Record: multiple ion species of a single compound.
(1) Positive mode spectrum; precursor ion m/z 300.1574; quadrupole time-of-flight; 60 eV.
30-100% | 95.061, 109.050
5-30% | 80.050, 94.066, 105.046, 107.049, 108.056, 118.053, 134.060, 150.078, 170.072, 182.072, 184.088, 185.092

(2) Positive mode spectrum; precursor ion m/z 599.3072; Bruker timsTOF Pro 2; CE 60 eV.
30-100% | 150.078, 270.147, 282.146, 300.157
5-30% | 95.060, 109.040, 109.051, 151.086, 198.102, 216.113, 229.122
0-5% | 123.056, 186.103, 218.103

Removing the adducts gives 299.1501 from 300.1574 as [M+H]+; 299.1500 from 599.3072 as [2M+H]+.
Suggest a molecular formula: C14H17N7O
Which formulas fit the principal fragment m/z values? from the [M+H]+ precursor, 150.078 C6H8N5+; 134.060 C8H8NO+; 108.056 C5H6N3+; 105.046 C6H5N2+; 95.061 C5H7N2+
Exam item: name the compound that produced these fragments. 5-methyl-N-[(2S,3S)-2-(1-methyl-1H-pyrazol-5-yl)oxolan-3-yl]-[1,2,4]triazolo[1,5-a]pyrimidin-7-amine
Which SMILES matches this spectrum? Cc1cc(NC2CCOC2c2ccnn2C)n2ncnc2n1
